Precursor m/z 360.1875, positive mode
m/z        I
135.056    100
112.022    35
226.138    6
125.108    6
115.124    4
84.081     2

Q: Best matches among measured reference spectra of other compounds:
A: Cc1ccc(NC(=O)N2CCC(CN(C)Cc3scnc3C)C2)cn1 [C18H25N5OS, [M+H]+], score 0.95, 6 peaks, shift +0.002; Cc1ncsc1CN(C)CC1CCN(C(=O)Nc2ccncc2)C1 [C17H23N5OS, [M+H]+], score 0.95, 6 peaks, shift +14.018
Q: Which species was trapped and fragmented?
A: [M+H]+
Q: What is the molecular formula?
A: C18H25N5OS
Q: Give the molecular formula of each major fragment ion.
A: 226.138 C11H20N3S+; 135.056 C7H7N2O+; 125.108 C7H13N2+; 115.124 C6H15N2+; 112.022 C5H6NS+
Q: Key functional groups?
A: tertiary amine, urea, pyridine, pyrrolidine, thiazole
Q: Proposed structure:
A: Cc1cc(NC(=O)N2CCC(CN(C)Cc3scnc3C)C2)ccn1
Q: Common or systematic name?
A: 3-({methyl[(4-methyl-1,3-thiazol-5-yl)methyl]amino}methyl)-N-(2-methylpyridin-4-yl)pyrrolidine-1-carboxamide
Q: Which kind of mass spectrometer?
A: Bruker timsTOF Pro 2
Q: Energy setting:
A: 40 eV
Q: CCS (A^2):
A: 265.4
